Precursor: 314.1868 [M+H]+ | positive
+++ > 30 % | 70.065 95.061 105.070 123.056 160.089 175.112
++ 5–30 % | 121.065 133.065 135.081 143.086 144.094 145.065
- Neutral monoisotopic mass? 313.1790
- What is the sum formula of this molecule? C18H23N3O2
- Which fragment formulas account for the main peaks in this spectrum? 175.112 C12H15O+; 160.089 C9H10N3+; 95.061 C5H7N2+
- What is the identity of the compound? 1-[2-(4-methoxy-3-methylphenyl)pyrrolidin-1-yl]-2-(1-methyl-1H-pyrazol-4-yl)ethan-1-one
- Assigned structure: Cc1cc(C2CCCN2C(=O)Cc2cnn(C)c2)ccc1OC
- Instrument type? Bruker timsTOF Pro 2
- Energy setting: 40 eV
- Collision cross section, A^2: 179.6
